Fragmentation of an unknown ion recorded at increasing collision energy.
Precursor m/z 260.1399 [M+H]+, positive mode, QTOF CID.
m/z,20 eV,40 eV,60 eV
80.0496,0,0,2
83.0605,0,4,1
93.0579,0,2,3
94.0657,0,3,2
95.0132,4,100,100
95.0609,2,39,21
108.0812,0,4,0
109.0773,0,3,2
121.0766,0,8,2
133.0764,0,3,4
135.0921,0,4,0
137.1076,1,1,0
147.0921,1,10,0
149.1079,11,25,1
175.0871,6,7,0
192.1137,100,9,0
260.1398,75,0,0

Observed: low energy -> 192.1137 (C10H14N3O+) base peak; high energy -> 95.0132 (C5H3O2+) base peak.
Main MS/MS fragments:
192.1137 C10H14N3O+, 149.1079 C9H13N2+, 147.0921 C9H11N2+, 95.0609 C5H7N2+, 95.0132 C5H3O2+
Which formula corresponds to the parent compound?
C14H17N3O2
Please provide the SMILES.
Cc1cc(C2CCCN(C(=O)c3ccco3)C2)n[nH]1
Record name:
1-(furan-2-carbonyl)-3-(5-methyl-1H-pyrazol-3-yl)piperidine
